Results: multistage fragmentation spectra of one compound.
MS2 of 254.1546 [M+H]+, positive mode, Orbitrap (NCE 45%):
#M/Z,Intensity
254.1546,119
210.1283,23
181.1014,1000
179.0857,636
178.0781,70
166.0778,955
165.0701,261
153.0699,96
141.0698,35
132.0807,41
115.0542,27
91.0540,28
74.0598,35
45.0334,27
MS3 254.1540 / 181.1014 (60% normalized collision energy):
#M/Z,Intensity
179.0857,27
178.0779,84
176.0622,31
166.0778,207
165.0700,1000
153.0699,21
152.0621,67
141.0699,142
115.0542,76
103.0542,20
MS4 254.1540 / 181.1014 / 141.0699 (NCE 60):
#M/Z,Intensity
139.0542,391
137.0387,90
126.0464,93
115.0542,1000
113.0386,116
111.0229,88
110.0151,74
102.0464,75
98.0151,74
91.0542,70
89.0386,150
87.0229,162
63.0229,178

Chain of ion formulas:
C17H20NO+, minus C3H7NO gives C14H13+, minus C3H4 gives C11H9+
- Top-ranked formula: C17H19NO
- Class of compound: Organonitrogen compounds / Amines
- Annotation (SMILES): c1cccc(C2OCCN(C)Cc3ccccc32)c1
- Name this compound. Nefopam
